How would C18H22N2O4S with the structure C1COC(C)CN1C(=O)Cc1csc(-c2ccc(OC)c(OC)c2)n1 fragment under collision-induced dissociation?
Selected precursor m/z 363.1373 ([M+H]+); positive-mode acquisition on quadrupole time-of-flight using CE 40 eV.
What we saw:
102.0921 : 10 = C5H12NO+
164.0716 : 11
203.0412 : 2 = C11H9NOS+
219.0356 : 2 = C11H9NO2S+
234.0594 : 100 = C12H12NO2S+
262.0540 : 12 = C13H12NO3S+
363.1374 : 3 = C18H23N2O4S+
